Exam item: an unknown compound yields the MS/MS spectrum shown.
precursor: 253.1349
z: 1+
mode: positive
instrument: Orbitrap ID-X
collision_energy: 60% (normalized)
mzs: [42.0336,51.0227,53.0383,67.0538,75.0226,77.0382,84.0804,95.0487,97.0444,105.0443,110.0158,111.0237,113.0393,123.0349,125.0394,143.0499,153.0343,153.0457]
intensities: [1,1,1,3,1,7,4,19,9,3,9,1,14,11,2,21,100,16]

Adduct [M+H]+ -> M = 253.1349 - 1.0073 = 252.1276 Da
Note: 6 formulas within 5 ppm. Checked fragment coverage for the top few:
C13H17FN2O2 +0.9 ppm, 100%
C14H21O2P -1.2 ppm, 22%
C8H18ClFN6 +4.3 ppm, 65%
m/z 113.0393 fits C13H17FN2O2 (as C6H6FO+) and rules out C8H18ClFN6.
Assigned: C13H17FN2O2; ppm error +0.9; rings + double bonds 6.
Assign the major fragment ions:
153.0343 C8H6FO2+, loss of C5H12N2
113.0393 C6H6FO+, loss of C7H12N2O
110.0158 C6H3FO+, loss of C7H15N2O
97.0444 C6H6F+, loss of C7H12N2O2
95.0487 C6H7O+, loss of C7H11FN2O
84.0804 C5H10N+, loss of C8H8FNO2
77.0382 C6H5+, loss of C7H13FN2O2; phenyl
Substructures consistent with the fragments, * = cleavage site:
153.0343 *C(=O)c1ccc(OC)c(F)c1
113.0393 *Oc1ccc(*)cc1F
110.0158 *Oc1ccc(*)cc1F
97.0444 *c1ccc(*)c(F)c1
We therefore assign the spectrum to COc1ccc(C(=O)NCC2(CN)CC2)cc1F, a compound of formula C13H17FN2O2.
